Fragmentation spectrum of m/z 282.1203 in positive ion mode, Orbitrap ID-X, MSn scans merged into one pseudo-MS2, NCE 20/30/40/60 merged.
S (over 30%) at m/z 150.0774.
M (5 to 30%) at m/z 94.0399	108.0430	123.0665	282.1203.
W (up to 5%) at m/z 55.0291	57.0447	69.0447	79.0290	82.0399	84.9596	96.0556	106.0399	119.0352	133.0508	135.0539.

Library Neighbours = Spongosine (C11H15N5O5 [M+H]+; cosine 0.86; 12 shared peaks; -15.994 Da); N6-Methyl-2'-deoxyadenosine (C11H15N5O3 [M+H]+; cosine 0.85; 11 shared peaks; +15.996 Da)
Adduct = [M+H]+
Formula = C11H15N5O4
Precursor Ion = C11H16N5O4+
Neutral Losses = C5H8O4 (an anhydropentose) to 150.0774
Rdbe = 7
Class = Nucleosides, nucleotides, and analogues > Purine nucleosides
Smiles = CNc1ncnc2c1ncn2C1OC(CO)C(O)C1O
Name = N6-Methyladenosine
